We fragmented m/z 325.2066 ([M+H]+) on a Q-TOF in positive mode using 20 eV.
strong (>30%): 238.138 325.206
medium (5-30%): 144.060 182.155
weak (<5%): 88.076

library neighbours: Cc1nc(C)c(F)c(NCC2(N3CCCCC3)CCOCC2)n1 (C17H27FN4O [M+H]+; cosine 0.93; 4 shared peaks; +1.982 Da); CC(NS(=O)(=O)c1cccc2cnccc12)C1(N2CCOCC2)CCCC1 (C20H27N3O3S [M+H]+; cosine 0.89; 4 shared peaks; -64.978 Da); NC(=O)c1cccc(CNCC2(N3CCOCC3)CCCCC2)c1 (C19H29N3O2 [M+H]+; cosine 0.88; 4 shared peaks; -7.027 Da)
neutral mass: 324.1984
candidate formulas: C11H23F3N8 (-1.4 ppm), C16H28N4OS (+2.9 ppm), C9H25FN10S (+7.7 ppm); 22 CHNOPSFCl formulas within 10 ppm
formula: C16H28N4OS
neutral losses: C4H9NO (morpholine) to 238.138
smiles: CC(C)c1nsc(NCC2(N3CCOCC3)CCCCC2)n1
